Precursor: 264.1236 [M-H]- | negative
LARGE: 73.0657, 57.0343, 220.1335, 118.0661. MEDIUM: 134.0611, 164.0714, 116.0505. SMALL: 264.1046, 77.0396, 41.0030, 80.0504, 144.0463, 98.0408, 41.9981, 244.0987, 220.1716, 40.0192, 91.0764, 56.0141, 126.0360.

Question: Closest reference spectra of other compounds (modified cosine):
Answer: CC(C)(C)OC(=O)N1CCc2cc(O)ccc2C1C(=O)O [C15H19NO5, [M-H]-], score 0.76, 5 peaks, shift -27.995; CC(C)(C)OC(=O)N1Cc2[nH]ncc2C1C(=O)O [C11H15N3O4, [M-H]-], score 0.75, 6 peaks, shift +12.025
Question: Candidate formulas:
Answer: C9H20ClN5O2 (+1.2 ppm), C14H19NO4 (-2.0 ppm), C7H19N7O2S (-4.6 ppm); 7 CHNOPSFCl formulas within 5 ppm
Question: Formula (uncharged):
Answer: C14H19NO4
Question: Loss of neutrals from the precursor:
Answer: CO2 (carbon dioxide) to 220.1335
Question: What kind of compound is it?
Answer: Organic acids and derivatives > Carboxylic acids and derivatives
Question: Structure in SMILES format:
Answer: CN(C(=O)OC(C)(C)C)C(C(=O)O)c1ccccc1
Question: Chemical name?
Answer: boc-d-n-me-phg-oh
Question: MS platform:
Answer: Orbitrap ID-X, MSn scans merged into one pseudo-MS2
Question: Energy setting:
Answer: stepped or merged NCE 15/20/40/60
